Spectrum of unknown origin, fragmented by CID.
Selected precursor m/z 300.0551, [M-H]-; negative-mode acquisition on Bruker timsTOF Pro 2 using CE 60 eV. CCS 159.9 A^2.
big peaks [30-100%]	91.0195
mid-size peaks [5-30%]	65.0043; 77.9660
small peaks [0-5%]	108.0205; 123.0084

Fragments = 108.0205 C6H4O2-, 91.0195 C6H3O-, 77.9660 NO2S-, 65.0043 C4HO-
Formula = C12H15NO6S
Rdbe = 6
Groups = carboxylic acid, sulfonamide, benzene ring
Smiles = c1cc2c(c(S(=O)(=O)NC(C(=O)O)C(C)C)c1)OCO2
